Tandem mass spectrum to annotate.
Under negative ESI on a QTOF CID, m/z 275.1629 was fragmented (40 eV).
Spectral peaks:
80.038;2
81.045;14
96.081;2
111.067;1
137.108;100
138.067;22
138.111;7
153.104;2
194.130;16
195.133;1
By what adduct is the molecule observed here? [M-H]-
Which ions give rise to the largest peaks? 194.130 C10H16N3O-, 138.067 C6H8N3O-, 137.108 C8H13N2-, 81.045 C4H5N2-
Formula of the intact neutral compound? C13H20N6O
What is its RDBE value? 7
What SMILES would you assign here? Cc1nn(C(C)(C)C)cc1C(=O)N(C)Cc1nnc[nH]1
